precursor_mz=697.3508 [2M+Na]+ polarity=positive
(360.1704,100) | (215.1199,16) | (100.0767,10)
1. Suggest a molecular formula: C17H24FN3O3
2. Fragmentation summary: 100.0767 C5H10NO+
3. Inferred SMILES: O=C(C1CC(F)CN1Cc1noc2c1CCCC2)N1CCOCC1
4. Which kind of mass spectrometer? Bruker timsTOF Pro 2
5. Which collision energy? 20/40/60 eV combined
6. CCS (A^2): 258.4
